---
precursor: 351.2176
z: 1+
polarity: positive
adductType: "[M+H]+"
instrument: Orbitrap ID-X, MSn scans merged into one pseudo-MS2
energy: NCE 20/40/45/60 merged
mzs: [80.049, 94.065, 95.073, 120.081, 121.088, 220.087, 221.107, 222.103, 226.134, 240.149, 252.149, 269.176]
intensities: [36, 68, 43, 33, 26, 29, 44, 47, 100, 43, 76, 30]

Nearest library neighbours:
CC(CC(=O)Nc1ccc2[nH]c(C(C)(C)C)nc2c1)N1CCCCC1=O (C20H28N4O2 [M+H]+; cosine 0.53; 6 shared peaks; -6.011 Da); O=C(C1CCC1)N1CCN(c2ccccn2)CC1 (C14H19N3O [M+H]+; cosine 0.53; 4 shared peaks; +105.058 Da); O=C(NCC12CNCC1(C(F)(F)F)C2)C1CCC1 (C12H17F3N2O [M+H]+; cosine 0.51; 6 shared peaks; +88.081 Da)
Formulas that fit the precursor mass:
C11H24F2N10O (+0.2 ppm), C17H31FO6 (-0.4 ppm), C13H30N6O3S (+0.9 ppm), C21H26N4O (-1.0 ppm); 13 CHNOPSFCl formulas within 5 ppm
Q: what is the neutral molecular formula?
C21H26N4O
What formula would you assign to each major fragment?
252.149 C16H18N3+, 240.149 C15H18N3+, 226.134 C14H16N3+, 222.103 C14H12N3+, 221.107 C15H13N2+, 95.073 C6H9N+, 94.065 C6H8N+, 80.049 C5H6N+
Structure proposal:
C1CCC1C(=O)N1CCCC(c2ccnc(Nc3ccccc3C)n2)C1
